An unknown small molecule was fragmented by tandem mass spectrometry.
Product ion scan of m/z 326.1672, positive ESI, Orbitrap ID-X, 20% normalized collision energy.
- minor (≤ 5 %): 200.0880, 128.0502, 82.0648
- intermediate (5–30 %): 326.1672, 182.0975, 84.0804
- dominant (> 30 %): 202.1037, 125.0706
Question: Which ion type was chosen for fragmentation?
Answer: [M+H]+
Question: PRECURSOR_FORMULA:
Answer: C16H22F2N3O2+
Question: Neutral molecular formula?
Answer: C16H21F2N3O2
Question: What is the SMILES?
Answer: CCc1cnc(OC2CCN(C(=O)C3CC(F)(F)C3)CC2)nc1
